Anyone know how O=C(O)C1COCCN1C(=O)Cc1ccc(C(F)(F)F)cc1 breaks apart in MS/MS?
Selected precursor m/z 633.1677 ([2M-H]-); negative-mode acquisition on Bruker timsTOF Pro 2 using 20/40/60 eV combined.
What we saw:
strong, above 30% of base peak: 316.0805 [C14H13F3NO4-] 130.0511 [C5H8NO3-]
medium, 5-30%: 272.0901 [C13H13F3NO2-] 185.0220 [C9H4F3O-] 159.0426 [C8H6F3-]
CCS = 237.2
